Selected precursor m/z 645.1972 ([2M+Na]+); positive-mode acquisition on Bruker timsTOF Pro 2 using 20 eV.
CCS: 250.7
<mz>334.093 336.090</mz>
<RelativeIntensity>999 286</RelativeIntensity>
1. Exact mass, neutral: 311.1037
2. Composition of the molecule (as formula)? C14H18ClN3O3
3. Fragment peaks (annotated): 334.093 C14H18ClN3NaO3+
